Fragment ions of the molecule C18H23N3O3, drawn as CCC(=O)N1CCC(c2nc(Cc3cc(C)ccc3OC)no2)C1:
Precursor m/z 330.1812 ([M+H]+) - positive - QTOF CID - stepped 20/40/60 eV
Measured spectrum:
strong at m/z 105.0701	135.0808	177.1028	330.1819.
medium at m/z 77.0388	79.0545	98.0602	103.0545	162.0800	274.1553.
CCS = 171.6
